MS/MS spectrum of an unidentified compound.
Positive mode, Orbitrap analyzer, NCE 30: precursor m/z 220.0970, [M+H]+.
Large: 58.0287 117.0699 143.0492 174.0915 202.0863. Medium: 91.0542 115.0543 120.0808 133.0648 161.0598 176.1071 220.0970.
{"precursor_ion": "C12H14NO3+", "diagnostic_ions": "91.0542 = benzyl/tropylium", "formula": "C12H13NO3", "rdbe": "7", "smiles": "CN1C(=O)CC(C(=O)O)C1c1ccccc1"}
